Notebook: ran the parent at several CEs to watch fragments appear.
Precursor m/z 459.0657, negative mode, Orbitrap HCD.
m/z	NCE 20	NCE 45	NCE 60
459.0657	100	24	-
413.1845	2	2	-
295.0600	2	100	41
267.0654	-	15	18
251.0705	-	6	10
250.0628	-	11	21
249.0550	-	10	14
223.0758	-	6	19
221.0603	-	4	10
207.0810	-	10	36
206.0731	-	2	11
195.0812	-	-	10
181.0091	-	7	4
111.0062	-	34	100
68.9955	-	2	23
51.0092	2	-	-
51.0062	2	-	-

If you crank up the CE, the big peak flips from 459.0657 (C21H13F6O5-) to 111.0062 (C3H2F3O-).
Question: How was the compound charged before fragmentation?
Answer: [M-H]-
Question: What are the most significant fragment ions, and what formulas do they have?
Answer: 111.0062 C3H2F3O-, 68.9955 CF3-
Question: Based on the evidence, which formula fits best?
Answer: C21H14F6O5
Question: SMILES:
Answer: CC(OC(=O)c1ccc(Cc2c(O)c3ccccc3oc2=O)cc1)(C(F)(F)F)C(F)(F)F
Question: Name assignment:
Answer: Tecarfarin
